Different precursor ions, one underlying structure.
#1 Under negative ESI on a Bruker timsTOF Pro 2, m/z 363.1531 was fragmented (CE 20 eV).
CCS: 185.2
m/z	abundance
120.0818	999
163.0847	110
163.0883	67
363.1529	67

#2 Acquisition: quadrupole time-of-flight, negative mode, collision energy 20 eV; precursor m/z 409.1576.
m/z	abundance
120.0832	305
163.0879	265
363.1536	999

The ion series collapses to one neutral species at 364.1604 from 363.1531 as [M-H]-; 364.1594 from 409.1576 as [M+HCOO]-.
Formula: C19H22F2N2O3
Fragments: from the [M-H]- precursor, 120.0818 C8H10N-
Smiles: COc1cc(CCNC(=O)Nc2ccc(C)cc2C)ccc1OC(F)F
